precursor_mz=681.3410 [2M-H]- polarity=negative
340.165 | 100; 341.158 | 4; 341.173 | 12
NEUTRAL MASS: 341.1739
FORMULA: C19H23N3O3
PRECURSOR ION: C38H45N6O6-
INSTRUMENT: Bruker timsTOF Pro 2
COLLISION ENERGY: 20 eV
CCS: 256.8
